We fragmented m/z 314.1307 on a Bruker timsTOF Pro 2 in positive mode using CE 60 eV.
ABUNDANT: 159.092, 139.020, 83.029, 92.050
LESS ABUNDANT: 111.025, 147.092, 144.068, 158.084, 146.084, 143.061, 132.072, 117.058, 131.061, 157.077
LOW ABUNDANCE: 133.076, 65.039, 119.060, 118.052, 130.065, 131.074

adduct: [M+H]+
formula: C17H16FN3O2
smiles: Cc1cccn2cc(CCNC(=O)c3ccc(O)cc3F)nc12
